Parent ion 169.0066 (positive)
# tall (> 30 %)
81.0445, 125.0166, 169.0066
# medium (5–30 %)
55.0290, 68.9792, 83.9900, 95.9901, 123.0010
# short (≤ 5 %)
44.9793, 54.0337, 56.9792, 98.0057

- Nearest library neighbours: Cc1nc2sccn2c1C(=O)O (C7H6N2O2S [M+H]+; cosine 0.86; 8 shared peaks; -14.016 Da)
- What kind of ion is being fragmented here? [M+H]+
- Which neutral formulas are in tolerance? C6H4N2O2S (-0.1 ppm), C5H6ClFO3 (+2.2 ppm), C4H6FO4P (+3.3 ppm)
- Top-ranked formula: C6H4N2O2S
- Can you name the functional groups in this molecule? carboxylic acid, imidazole, thiazole
- Output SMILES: c1cnc2sc(C(=O)O)cn12
- Exam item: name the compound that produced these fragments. IMIDAZO[2,1-B]THIAZOLE-2-CARBOXYLIC ACID
- MS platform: Orbitrap ID-X, MSn scans merged into one pseudo-MS2
- Which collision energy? merged NCE 20/40/45/60
